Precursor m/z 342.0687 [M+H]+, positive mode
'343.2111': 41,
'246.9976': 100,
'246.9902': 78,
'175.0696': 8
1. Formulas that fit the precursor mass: C8H19F3N3O2PS2 (+1.7 ppm), C22H12ClNO (+2.0 ppm), C14H16ClN3O3S (+3.9 ppm), C17H12ClF4N (+5.8 ppm); 106 CHNOPSFCl formulas within 10 ppm
2. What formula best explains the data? C14H16ClN3O3S
3. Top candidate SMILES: S(=O)(=O)(c1cc(Cl)cc(C(N)=O)c1)N(CC#N)C1CCCC1
4. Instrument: Bruker timsTOF Pro 2
5. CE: stepped 20/60 eV
6. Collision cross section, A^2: 185.4
